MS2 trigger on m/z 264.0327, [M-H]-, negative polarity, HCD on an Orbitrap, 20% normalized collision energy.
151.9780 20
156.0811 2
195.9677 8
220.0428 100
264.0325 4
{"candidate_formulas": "C9H9F2NO6 (+0.7 ppm), C13H12FNS2 (+1.7 ppm), C5H14ClFN3O4P (+2.0 ppm), C12H11NO4S (-3.4 ppm), C8H4F5N5 (+4.9 ppm); 13 CHNOPSFCl formulas within 5 ppm", "formula": "C12H11NO4S", "precursor_ion": "C12H10NO4S-", "smiles": "Cc1ccc(S(=O)(=O)n2ccc(C(=O)O)c2)cc1"}
